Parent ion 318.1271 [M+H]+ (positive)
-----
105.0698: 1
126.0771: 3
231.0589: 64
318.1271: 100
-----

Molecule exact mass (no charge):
317.1198
Based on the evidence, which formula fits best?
C16H19N3O2S
Exercise: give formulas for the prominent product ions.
231.0589 C12H11N2OS+
Observed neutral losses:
C4H9NO (morpholine) to 231.0589
Enter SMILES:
Nc1nc2sc3c(c2cc1C(=O)N1CCOCC1)CCCC3
Which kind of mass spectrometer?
Orbitrap ID-X
Collision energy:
NCE 20
